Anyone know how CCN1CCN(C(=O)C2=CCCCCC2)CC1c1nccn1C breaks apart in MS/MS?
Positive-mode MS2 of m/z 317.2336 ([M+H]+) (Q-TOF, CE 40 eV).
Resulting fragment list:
{83.0614, 203} [C4H7N2+]
{93.0711, 28} [C7H9+]
{95.0866, 635} [C7H11+]
{111.0923, 20} [C6H11N2+]
{112.1004, 91} [C6H12N2+]
{113.1081, 69} [C6H13N2+]
{123.0812, 1000} [C8H11O+]
{178.1233, 81} [C11H16NO+]
{190.1237, 158} [C12H16NO+]
{192.1389, 67} [C12H18NO+]
{235.1810, 388} [C14H23N2O+]
CCS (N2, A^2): 177.2
